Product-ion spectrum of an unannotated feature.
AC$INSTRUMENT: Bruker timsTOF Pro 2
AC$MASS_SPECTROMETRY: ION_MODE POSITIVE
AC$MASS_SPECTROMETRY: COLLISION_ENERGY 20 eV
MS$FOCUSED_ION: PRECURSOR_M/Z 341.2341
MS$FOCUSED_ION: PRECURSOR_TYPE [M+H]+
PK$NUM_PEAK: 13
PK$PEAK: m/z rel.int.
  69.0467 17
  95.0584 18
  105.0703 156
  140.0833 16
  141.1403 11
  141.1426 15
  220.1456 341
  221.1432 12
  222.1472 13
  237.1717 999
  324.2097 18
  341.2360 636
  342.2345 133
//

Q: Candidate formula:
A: C20H28N4O
Q: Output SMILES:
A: CC(NC1(CNC(=O)C(C)n2ccnc2)CCCC1)c1ccccc1
Q: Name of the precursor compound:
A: 2-(1H-imidazol-1-yl)-N-({1-[(1-phenylethyl)amino]cyclopentyl}methyl)propanamide
